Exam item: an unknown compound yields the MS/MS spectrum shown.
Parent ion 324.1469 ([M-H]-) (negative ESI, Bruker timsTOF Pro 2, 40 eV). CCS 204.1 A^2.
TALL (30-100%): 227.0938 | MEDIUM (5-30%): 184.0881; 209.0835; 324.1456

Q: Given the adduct [M-H]-, what is the neutral mass? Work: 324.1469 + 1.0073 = 325.1542 Da.
Accurate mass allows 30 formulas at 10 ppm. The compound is C17H19N5O2 (+0.9 ppm, 11 rings plus double bonds).
Top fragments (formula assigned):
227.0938 C12H11N4O-, loss of C5H7NO
209.0835 C12H9N4-, loss of C5H9NO2
184.0881 C11H10N3-, loss of C6H8N2O2
Structural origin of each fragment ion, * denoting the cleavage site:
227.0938 *NC(=O)c1ccc(-c2nc(C3CC3)n[nH]2)cc1
184.0881 *c1ccc(-c2nc(C3CC3)n[nH]2)cc1
It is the C17H19N5O2 compound drawn as C1(=O)CC(NC(=O)c2ccc(-c3nc(C4CC4)n[nH]3)cc2)CN1C.
